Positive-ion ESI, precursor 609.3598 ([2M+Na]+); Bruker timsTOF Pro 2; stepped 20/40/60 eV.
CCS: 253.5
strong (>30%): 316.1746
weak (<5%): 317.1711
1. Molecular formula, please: C14H23N5O2
